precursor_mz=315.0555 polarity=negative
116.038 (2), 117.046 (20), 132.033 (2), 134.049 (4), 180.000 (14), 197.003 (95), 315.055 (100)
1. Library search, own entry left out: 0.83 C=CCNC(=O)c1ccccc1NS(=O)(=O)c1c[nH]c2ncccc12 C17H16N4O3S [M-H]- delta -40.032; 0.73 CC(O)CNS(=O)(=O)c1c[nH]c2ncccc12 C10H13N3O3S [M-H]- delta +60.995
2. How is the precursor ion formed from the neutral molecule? [M-H]-
3. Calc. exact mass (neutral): 316.0630
4. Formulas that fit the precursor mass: C14H12N4O3S (-0.7 ppm), C17H8F4N2 (+1.3 ppm), C9H19Cl2N4O2P (+1.6 ppm), C14H17FO3S2 (+7.8 ppm), C11H22Cl2N2S2 (+8.3 ppm); 74 CHNOPSFCl formulas within 10 ppm
5. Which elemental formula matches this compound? C14H12N4O3S
6. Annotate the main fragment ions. 197.003 C7H5N2O3S-, 180.000 C7H4N2O2S-, 117.046 C7H5N2-
7. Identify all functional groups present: amide; aniline nitrogen; sulfonamide; benzene ring; pyridine
8. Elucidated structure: NC(=O)c1ccccc1NS(=O)(=O)c1c[nH]c2ncccc12
9. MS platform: Bruker timsTOF Pro 2
10. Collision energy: 20 eV
11. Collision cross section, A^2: 167.4
